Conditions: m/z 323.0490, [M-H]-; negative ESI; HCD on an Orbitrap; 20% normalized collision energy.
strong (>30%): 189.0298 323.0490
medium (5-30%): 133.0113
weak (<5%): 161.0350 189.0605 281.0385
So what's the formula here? C17H12N2O3S. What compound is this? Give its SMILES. O=C1COc2ccc(NC(=O)c3cc4ccccc4s3)cc2N1. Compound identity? N-(3-oxo-3,4-dihydro-2H-1,4-benzoxazin-6-yl)-1-benzothiophene-2-carboxamide.
